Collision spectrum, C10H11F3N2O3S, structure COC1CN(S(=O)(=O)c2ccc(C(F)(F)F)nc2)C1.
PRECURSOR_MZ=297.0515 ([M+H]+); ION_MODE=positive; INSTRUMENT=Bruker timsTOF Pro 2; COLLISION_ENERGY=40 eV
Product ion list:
86.0611 [3.1] C4H8NO+
101.0205 [7.3]
127.0236 [15.8]
128.0308 [28.7] C6H4F2N+
136.0377 [8.1]
144.0264 [5.6]
146.0220 [15.0] C6H3F3N+
147.0300 [100.0]
148.0392 [5.8]
155.0424 [21.3]
164.0312 [13.3]
212.0000 [12.1] C6H5F3NO2S+
239.0096 [6.8] C7H6F3N2O2S+
